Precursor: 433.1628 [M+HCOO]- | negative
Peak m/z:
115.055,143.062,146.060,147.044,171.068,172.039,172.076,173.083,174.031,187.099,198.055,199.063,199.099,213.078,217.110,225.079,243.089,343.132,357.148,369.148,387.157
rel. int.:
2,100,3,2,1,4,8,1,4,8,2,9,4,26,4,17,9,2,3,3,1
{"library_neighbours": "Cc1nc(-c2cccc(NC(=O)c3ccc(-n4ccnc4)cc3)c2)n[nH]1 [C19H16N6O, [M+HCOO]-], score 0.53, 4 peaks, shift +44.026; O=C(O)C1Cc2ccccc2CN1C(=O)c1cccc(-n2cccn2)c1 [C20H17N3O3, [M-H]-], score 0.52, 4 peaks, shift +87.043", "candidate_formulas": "C21H20N6O2 (-0.5 ppm), C18H24ClF3N4 (+1.1 ppm), C11H26F2N8OS2 (+1.8 ppm); 56 CHNOPSFCl formulas within 5 ppm", "formula": "C21H20N6O2", "precursor_ion": "C22H21N6O4-", "smiles": "O=C(Nc1ccc2nc(N3CCOCC3)[nH]c2c1)c1cn[nH]c1-c1ccccc1", "instrument": "Orbitrap ID-X", "collision_energy": "NCE 60"}
